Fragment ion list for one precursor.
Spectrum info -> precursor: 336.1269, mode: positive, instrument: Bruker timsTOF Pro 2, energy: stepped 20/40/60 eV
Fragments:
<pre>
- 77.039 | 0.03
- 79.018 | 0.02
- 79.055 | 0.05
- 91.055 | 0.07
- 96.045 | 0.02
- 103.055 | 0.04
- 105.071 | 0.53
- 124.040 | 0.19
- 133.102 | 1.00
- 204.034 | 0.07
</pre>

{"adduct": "[M+H]+", "formula": "C17H21NO4S", "smiles": "CCc1ccc(C(C)NC(=O)c2ccc(CS(C)(=O)=O)o2)cc1"}
